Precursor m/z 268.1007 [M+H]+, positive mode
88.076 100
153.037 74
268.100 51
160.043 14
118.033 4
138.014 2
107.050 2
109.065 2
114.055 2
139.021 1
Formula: C13H17NO3S. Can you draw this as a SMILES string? S(CC(=O)N1CCOCC1)c1ccc(OC)cc1. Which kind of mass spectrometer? Bruker timsTOF Pro 2. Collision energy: 20 eV. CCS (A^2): 158.6.
